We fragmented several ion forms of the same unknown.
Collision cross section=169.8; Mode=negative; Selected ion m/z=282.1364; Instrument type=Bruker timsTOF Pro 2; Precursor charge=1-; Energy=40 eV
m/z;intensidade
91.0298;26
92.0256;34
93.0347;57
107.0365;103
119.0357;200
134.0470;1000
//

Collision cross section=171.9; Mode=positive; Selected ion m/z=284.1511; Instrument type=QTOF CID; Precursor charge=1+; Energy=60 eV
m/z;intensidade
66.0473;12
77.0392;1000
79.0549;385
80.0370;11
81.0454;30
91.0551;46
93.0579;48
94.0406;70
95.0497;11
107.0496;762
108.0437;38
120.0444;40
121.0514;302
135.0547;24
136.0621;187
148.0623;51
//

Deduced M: 283.1437 from 282.1364 as [M-H]-; 283.1438 from 284.1511 as [M+H]+.
Formula: C15H17N5O
Fragments: from the [M+H]+ precursor, 136.0621 C5H6N5+, 121.0514 C5H5N4+, 107.0496 C7H7O+, 79.0549 C6H7+, 77.0392 C6H5+
Name: N-{[2-(propan-2-yloxy)phenyl]methyl}-[1,2,4]triazolo[4,3-b]pyridazin-6-amine
Smiles: CC(C)Oc1ccccc1CNc1ccc2nncn2n1
